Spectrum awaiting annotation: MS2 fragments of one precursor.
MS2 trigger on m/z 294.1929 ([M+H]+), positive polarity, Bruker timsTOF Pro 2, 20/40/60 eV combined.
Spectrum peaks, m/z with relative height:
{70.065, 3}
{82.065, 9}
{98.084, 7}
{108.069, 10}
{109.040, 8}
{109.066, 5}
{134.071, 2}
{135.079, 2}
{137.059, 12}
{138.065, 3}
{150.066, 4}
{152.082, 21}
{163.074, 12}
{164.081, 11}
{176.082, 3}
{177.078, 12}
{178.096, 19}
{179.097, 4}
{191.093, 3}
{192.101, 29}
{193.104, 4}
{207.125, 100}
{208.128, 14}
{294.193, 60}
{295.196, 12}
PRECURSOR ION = C14H24N5O2+
FORMULA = C14H23N5O2
RDBE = 6
SMILES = CCCNC(=O)CN1CCN(c2cncc(OC)n2)CC1
